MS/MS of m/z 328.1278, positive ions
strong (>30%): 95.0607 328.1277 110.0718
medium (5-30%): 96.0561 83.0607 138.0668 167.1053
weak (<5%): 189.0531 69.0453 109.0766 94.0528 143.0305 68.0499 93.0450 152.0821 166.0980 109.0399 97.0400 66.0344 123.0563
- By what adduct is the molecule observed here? [M+H]+
- Formula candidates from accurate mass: C13H21F3NO3P (-1.8 ppm), C15H16F3N3O2 (+3.2 ppm), C14H27Cl2NOS (+4.5 ppm), C10H14F5N7 (-7.8 ppm), C13H24F2NO2PS (-8.6 ppm); 51 CHNOPSFCl formulas within 10 ppm
- Assigned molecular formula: C15H16F3N3O2
- Precursor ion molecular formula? C15H17F3N3O2+
- Top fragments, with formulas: 189.0531 C9H8F3O+, 110.0718 C5H8N3+, 96.0561 C4H6N3+, 95.0607 C5H7N2+, 83.0607 C4H7N2+
- Annotation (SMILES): CC(Oc1ccccc1C(F)(F)F)C(=O)NCc1cnn(C)c1
- Instrument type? Bruker timsTOF Pro 2
- Energy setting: stepped 20/40/60 eV
- Collision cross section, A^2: 174.3
